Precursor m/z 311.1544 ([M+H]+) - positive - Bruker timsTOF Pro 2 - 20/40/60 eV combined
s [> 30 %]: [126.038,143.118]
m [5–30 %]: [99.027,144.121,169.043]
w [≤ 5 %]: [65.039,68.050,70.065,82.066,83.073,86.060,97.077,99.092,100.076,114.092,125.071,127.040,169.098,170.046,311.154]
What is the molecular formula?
C14H22N4O2S
Annotation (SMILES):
CCc1cnc(CNC(=O)N2CC3OCCN(C)C3C2)s1
